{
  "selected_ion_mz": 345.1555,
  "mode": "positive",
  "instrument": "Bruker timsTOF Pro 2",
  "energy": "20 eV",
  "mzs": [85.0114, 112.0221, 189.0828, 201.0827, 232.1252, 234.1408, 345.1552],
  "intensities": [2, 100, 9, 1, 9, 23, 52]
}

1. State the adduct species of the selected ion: [M+H]+
2. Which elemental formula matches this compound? C18H21FN4S
3. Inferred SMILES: Cc1ncsc1CN(C)CC1CCN(c2ccc(F)cc2C#N)C1
4. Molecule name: 5-fluoro-2-[3-({methyl[(4-methyl-1,3-thiazol-5-yl)methyl]amino}methyl)pyrrolidin-1-yl]benzonitrile
